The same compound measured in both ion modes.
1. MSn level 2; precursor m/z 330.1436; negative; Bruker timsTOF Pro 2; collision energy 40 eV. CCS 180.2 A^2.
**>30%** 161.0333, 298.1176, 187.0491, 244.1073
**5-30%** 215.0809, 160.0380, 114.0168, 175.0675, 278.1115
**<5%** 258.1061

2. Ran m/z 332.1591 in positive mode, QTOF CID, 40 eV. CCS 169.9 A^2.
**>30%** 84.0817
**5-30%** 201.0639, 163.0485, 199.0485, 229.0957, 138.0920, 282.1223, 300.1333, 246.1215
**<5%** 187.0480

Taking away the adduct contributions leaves 331.1509 from 330.1436 as [M-H]-; 331.1518 from 332.1591 as [M+H]+.
- Best-fit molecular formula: C15H20F3N3O2
- Main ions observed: from the [M+H]+ precursor, 229.0957 C11H12F3N2+, 201.0639 C9H8F3N2+, 199.0485 C9H6F3N2+, 163.0485 C6H6F3N2+, 84.0817 C5H10N+
- SMILES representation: C(=O)(CCOC)N1CCC(Nc2ccc(C(F)(F)F)cn2)CC1
- Annotated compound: 3-methoxy-1-(4-{[5-(trifluoromethyl)pyridin-2-yl]amino}piperidin-1-yl)propan-1-one
